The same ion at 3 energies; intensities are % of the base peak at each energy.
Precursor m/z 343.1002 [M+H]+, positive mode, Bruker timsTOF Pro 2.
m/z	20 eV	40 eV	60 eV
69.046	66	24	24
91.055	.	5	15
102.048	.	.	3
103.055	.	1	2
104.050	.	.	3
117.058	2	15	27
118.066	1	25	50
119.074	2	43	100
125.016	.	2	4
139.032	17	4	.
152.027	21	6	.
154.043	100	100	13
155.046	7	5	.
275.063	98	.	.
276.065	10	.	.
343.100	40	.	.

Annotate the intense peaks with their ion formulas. 275.063 C11H16ClN2O2S+, 152.027 C8H7ClN+, 119.074 C8H9N+, 118.066 C8H8N+, 117.058 C8H7N+, 91.055 C7H7+, 69.046 C3H5N2+. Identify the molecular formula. C14H19ClN4O2S. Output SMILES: CCCNS(=O)(=O)NCC(c1ccc(Cl)cc1)n1ccnc1.
